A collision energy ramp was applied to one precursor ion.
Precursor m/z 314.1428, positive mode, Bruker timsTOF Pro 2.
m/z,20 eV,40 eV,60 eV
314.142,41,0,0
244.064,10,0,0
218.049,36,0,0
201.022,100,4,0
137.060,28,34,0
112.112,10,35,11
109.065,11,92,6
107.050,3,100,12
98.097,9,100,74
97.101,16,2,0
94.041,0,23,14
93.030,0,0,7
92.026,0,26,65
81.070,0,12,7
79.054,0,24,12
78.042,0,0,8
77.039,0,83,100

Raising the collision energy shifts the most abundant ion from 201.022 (C8H9O4S+) to 77.039 (C6H5+).
ADDUCT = [M+H]+
FRAGMENTS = 244.064 C10H14NO4S+, 218.049 C8H12NO4S+, 201.022 C8H9O4S+, 137.060 C8H9O2+, 112.112 C7H14N+, 109.065 C7H9O+, 107.050 C7H7O+, 98.097 C6H12N+
FORMULA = C15H23NO4S
SMILES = c1(OC)ccc(OC)c(S(=O)(=O)N2C(C)CCCC2C)c1
NAME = 1-(2,5-dimethoxybenzenesulfonyl)-2,6-dimethylpiperidine
